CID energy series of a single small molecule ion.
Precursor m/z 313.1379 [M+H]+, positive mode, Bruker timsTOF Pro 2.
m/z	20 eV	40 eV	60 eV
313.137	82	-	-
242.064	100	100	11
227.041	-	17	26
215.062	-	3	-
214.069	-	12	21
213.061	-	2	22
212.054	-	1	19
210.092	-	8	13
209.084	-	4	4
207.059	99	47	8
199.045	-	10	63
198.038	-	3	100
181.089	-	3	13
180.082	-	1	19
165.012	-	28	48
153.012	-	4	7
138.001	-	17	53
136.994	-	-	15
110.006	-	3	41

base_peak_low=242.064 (C14H12NOS+); base_peak_high=198.038 (C12H8NS+)
Exercise: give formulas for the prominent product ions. 242.064 C14H12NOS+, 227.041 C13H9NOS+, 214.069 C13H12NS+, 213.061 C13H11NS+, 212.054 C13H10NS+, 207.059 C10H11N2OS+, 199.045 C12H9NS+, 198.038 C12H8NS+. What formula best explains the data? C18H20N2OS. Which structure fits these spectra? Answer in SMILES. Cc1ccc(C)c(Sc2ncccc2C(=O)N2CCCC2)c1. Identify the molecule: 2-[(2,5-dimethylphenyl)sulfanyl]-3-(pyrrolidine-1-carbonyl)pyridine.
